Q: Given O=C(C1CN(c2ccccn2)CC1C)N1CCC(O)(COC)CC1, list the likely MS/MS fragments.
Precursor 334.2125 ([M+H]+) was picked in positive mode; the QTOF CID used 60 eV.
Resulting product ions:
S (above 30% of base peak) | 171.093	161.109	107.061	189.103	78.035	144.082	146.085
M (5-30%) | 156.069	145.078	159.093	96.082	121.041	130.066	174.080
